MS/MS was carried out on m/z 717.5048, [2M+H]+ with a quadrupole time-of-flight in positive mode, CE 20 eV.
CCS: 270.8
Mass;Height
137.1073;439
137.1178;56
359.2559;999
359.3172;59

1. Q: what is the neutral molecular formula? C19H30N6O
2. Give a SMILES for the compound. c1nn(C)cc1C1C(CNCc2cn(C(C)C)nc2C)CCC(=O)N1C
